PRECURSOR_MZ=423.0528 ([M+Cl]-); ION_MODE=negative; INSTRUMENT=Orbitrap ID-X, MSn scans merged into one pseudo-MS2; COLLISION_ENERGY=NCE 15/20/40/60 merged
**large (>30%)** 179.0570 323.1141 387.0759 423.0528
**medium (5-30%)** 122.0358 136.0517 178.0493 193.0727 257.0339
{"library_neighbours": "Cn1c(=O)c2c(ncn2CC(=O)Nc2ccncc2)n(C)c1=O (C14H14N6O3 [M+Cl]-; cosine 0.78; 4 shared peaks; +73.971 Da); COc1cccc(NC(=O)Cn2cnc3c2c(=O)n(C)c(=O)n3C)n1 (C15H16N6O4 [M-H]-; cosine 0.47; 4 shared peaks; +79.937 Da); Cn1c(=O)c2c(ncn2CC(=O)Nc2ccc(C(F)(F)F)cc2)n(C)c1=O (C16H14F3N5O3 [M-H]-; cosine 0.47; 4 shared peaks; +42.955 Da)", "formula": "C17H16N4O5S", "fragments": "387.0759 C17H15N4O5S-; 193.0727 C8H9N4O2-; 179.0570 C7H7N4O2-", "neutral_losses": "ClH (hydrogen chloride) to 387.0759", "rdbe": "12", "smiles": "c1cc(O)cc(C#CCn2c(=O)n(C)c(=O)c3c2nc(S(C)(=O)=O)n3C)c1"}
